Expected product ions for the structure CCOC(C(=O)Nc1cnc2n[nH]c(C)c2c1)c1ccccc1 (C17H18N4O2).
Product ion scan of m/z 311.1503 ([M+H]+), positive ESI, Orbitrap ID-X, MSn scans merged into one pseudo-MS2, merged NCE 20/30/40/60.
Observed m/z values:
66.0338 , 35
77.0386 , 50
93.0447 , 31
95.0491 , 45
115.0542 , 31
132.0557 , 39
133.0635 , 32
134.0713 , 43
169.0760 , 63
207.0918 , 62
208.0996 , 58
235.0980 , 74
236.1058 , 139
237.1135 , 999
265.1084 , 43
311.1503 , 159
